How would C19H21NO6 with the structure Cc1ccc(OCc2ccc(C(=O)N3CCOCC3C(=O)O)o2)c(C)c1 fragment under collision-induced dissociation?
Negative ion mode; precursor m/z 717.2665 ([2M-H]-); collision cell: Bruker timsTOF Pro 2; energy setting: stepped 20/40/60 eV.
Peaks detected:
121.065 20 C8H9O-
124.016 5 C6H4O3-
201.093 3 C13H13O2-
245.082 37
314.141 3 C18H20NO4-
358.131 100 C19H20NO6-
